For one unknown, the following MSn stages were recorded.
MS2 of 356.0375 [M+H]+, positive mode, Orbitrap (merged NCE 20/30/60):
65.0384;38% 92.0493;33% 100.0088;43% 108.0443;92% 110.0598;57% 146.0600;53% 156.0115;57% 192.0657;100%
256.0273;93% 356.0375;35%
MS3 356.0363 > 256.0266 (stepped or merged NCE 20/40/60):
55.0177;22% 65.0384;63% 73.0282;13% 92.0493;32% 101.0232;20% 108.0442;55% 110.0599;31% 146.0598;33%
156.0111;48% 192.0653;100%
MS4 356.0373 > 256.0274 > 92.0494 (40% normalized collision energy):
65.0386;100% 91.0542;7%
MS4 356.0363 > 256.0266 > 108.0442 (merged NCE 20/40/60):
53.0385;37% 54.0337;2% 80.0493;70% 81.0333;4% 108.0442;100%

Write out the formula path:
C13H14N3O5S2+ -(C3H4N2S)-> C10H10NO5S+ -(C4H4O5S)-> C6H6N+
Elemental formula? C13H13N3O5S2. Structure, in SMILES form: O=C(O)CCC(=O)Nc1ccc(S(=O)(=O)Nc2nccs2)cc1. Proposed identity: succinylsulfathiazole.
